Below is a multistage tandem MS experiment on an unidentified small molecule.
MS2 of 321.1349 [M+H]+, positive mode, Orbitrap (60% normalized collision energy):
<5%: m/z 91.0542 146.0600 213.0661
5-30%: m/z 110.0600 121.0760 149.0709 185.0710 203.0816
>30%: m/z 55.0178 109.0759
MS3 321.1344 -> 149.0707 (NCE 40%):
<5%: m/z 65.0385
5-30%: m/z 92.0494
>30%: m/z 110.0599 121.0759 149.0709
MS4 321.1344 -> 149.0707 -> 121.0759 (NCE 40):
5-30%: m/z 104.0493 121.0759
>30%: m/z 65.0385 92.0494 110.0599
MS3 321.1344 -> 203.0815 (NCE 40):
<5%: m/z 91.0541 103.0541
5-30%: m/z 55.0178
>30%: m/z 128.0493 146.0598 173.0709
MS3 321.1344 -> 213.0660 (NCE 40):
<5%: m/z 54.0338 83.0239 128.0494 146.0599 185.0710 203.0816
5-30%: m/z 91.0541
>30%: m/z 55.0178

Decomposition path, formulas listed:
C18H17N4O2+ -(C10H8N2O)-> C8H9N2O+ -(CO)-> C7H9N2+
C18H17N4O2+ -(C6H8N2)-> C12H9N2O2+
What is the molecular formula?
C18H16N4O2
Inferred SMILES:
n1cccc(C)c1NC(=O)Cn1cnc(-c2ccccc2)cc1=O
